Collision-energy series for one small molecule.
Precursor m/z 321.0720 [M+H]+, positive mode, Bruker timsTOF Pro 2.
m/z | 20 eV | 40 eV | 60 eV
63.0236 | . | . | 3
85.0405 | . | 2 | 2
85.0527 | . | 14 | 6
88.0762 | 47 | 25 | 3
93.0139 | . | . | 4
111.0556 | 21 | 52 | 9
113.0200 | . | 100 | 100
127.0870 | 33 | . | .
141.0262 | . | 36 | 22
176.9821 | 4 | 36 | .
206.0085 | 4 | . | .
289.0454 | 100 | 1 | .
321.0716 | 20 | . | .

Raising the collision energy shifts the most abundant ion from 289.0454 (C11H11F2N2O3S+) to 113.0200 (C6H3F2+).
- Fragment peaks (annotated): 289.0454 C11H11F2N2O3S+; 176.9821 C6H3F2O2S+; 127.0870 C6H11N2O+; 113.0200 C6H3F2+; 111.0556 C5H7N2O+; 88.0762 C4H10NO+; 85.0527 C4H7NO+
- Composition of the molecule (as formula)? C12H14F2N2O4S
- Translate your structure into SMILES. c1cc(S(=O)(=O)N2CC(=O)N(CCOC)C2)cc(F)c1F
- Proper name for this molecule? 1-(3,4-difluorobenzenesulfonyl)-3-(2-methoxyethyl)imidazolidin-4-one
